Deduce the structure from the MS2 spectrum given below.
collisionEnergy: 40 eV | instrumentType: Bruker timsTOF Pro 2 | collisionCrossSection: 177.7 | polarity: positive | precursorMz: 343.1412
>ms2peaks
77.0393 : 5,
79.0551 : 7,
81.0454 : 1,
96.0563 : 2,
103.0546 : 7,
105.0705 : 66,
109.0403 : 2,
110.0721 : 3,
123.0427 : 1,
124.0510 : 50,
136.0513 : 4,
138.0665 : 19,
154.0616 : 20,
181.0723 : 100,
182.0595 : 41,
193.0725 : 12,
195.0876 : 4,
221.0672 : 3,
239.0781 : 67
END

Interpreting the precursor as [M+H]+ gives M = 343.1412 - 1.0073, i.e. 342.1339 Da.
65 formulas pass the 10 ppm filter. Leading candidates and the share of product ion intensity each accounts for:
C14H19FN4O5 -0.1 ppm, 100%
C17H18N4O4 +3.3 ppm, 100%
C15H15FN8O -4.0 ppm, 100%
C17H18F4N2O -4.7 ppm, 100%
Equal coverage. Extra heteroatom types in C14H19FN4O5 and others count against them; C17H18N4O4 stands (+3.3 ppm, RDBE 11).
Fragments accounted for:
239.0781 C9H11N4O4+, loss of C8H8
195.0876 C8H11N4O2+, loss of C9H8O2
193.0725 C8H9N4O2+, loss of C9H10O2
181.0723 C7H9N4O2+, loss of C10H10O2
105.0705 C8H9+, loss of C9H10N4O4
103.0546 C8H7+, loss of C9H12N4O4
79.0551 C6H7+, loss of C11H12N4O4
77.0393 C6H5+, loss of C11H14N4O4; phenyl
Spectrum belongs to 2-phenylethyl 2-(1,3-dimethyl-2,6-dioxo-2,3,6,7-tetrahydro-1H-purin-7-yl)acetate (C17H18N4O4); structure given as Cn1c(=O)c2c(ncn2CC(=O)OCCc2ccccc2)n(C)c1=O.
